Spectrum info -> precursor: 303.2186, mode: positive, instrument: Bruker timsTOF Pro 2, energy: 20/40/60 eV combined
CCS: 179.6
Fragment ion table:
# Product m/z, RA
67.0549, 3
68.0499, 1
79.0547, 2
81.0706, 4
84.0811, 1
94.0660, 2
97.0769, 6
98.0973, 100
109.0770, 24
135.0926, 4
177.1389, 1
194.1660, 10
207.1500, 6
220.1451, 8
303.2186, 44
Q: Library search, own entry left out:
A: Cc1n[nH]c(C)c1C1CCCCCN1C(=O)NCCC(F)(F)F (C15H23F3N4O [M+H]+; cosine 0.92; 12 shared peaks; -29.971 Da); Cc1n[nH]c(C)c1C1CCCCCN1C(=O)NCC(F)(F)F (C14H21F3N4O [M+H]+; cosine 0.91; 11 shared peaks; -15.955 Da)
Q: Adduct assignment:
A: [M+H]+
Q: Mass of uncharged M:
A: 302.2107
Q: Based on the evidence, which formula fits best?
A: C17H26N4O
Q: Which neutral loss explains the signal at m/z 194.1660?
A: C6H7NO
Q: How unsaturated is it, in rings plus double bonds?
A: 7
Q: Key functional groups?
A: urea, pyrazole
Q: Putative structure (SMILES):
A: Cc1n[nH]c(C)c1C1CCCCCN1C(=O)NC1CC=CC1
